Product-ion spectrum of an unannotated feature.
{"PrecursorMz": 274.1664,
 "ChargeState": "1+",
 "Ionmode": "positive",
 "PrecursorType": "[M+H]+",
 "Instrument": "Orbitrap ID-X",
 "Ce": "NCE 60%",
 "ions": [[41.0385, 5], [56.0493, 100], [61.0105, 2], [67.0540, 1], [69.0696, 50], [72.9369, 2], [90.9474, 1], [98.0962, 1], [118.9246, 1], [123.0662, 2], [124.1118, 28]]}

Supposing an [M+H]+ ion, M works out to 274.1664 - 1.0073 = 273.1591 Da.
Taking C14H19N5O from the 4 candidates at 5 ppm (+0.6 ppm error, RDBE 8).
The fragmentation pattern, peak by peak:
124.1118 C8H14N+, loss of C6H6N4O
69.0696 C5H9+, loss of C9H11N5O
56.0493 C3H6N+, loss of C11H14N4O
41.0385 C3H5+, loss of C11H15N5O
Fragment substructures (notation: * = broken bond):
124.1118 *C1CCN1C1CCCC1
69.0696 *C1CCCC1
56.0493 *C1CCN1*
Best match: Cn1ccc(-c2noc(C3CCN3C3CCCC3)n2)n1 [C14H19N5O]
